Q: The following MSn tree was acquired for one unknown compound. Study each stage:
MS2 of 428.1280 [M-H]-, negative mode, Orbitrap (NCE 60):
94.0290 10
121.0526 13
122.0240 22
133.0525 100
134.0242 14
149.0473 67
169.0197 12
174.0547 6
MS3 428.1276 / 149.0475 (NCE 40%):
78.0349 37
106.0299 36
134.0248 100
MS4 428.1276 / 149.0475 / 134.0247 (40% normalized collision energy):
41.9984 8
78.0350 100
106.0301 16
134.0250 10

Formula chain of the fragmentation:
C21H22N3O5S-, minus C13H15N2O3S gives C8H7NO2-, minus CH3 gives C7H4NO2-
Give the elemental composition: C21H23N3O5S. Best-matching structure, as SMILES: COc1ccc2c(c1)C1(CCN(S(=O)(=O)c3ccc(NC(C)=O)cc3)C1)C(=O)N2C. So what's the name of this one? N-[4-({5-METHOXY-1-METHYL-2-OXO-1,2-DIHYDROSPIRO[INDOLE-3,3'-PYRROLIDIN]-1'-YL}SULFONYL)PHENYL]ACETAMIDE.
